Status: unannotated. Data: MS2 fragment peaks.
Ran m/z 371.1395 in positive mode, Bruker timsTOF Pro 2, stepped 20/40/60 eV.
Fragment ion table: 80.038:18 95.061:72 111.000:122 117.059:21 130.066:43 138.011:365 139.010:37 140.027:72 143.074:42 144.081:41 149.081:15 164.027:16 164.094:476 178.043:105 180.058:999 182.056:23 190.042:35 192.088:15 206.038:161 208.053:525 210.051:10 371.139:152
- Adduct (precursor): [M+H]+
- Formula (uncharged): C18H19ClN6O
- In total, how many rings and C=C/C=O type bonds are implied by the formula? 12
- Which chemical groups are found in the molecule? aniline nitrogen, benzene ring, pyrrolidine, aryl chloride
- Candidate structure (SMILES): CN(C)c1cnc(-c2noc(C3CCN(c4ccccc4Cl)C3)n2)cn1
